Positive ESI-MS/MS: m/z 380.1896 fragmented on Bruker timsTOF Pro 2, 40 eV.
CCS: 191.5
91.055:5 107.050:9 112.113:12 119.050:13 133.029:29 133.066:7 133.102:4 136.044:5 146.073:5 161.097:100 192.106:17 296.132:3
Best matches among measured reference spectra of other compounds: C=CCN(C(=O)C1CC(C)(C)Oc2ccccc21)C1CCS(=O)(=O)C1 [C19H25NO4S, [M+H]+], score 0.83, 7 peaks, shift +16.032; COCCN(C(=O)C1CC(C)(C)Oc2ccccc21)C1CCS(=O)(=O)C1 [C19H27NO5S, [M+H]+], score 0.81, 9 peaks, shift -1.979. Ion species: [M+H]+. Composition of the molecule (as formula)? C20H29NO4S. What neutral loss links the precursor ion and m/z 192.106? C12H12O2. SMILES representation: CCCCN(C(=O)C1CC(C)(C)Oc2ccccc21)C1CCS(=O)(=O)C1. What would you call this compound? N-butyl-N-(1,1-dioxo-1lambda6-thiolan-3-yl)-2,2-dimethyl-3,4-dihydro-2H-1-benzopyran-4-carboxamide.
